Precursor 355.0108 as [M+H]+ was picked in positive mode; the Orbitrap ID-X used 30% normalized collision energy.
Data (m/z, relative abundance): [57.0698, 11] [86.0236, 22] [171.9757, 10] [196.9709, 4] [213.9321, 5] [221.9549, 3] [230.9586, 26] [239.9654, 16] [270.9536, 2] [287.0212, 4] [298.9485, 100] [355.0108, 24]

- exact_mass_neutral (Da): 354.0038
- What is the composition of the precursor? C14H16BrN2O2S+
- Write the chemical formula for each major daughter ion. 298.9485 C10H8BrN2O2S+; 57.0698 C4H9+
- Peak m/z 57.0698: C4H9+
- What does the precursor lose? C4H8 (butene) to 298.9485
- Which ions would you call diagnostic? 57.0698 = butyl cation
- Provide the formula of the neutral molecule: C14H15BrN2O2S
- What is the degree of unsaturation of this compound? 8
- Functional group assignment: thioether, benzene ring, pyrimidine, aryl bromide
- Best-matching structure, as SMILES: CC(C)CSc1nc(O)cc(=O)n1-c1ccc(Br)cc1
